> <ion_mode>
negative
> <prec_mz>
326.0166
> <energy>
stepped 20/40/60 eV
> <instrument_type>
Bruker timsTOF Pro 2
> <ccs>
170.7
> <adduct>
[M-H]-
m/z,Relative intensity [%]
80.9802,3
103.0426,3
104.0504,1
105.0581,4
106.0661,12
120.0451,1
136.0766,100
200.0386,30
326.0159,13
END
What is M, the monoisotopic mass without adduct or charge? 327.0235
Chemical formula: C13H13NO5S2
Substructures: carboxylic acid, methoxy, aniline nitrogen, sulfonamide, benzene ring, thiophene
Annotation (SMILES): COCc1cccc(NS(=O)(=O)c2cc(C(=O)O)cs2)c1
